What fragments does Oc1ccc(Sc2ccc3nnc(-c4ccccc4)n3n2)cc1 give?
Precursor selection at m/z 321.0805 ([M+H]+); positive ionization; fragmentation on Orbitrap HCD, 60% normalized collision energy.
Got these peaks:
53.0385, 6 / 67.0289, 6 / 79.0289, 7 / 81.0333, 23 / 92.0493, 8 / 94.0398, 6 / 95.0490, 5 [C6H7O+] / 97.0105, 39 [C5H5S+] / 104.0493, 14 / 119.0602, 35 / 125.0053, 100 [C6H5OS+] / 197.0821, 47 [C11H9N4+]
